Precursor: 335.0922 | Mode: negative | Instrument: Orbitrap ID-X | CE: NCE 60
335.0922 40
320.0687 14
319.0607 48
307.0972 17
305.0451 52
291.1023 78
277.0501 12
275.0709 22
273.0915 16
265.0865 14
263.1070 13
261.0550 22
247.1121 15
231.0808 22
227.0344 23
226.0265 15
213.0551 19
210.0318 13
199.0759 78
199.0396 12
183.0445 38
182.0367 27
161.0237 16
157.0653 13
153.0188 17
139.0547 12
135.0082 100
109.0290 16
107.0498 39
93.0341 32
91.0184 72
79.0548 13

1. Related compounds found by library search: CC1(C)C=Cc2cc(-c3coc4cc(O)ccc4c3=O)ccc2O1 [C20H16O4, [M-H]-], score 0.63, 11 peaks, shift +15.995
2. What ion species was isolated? [M-H]-
3. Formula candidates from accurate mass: C18H18F2O2S (-0.2 ppm), C8H23Cl2N6O2P (-0.7 ppm), C20H16O5 (-0.9 ppm), C13H13FN6O4 (+3.7 ppm), C11H21ClF3N2O2P (+4.0 ppm); 46 CHNOPSFCl formulas within 5 ppm
4. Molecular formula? C20H16O5
5. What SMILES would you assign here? CC1(C)C=Cc2c(ccc(-c3coc4cc(O)ccc4c3=O)c2O)O1
6. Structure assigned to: Glabrone
7. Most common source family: Fabaceae
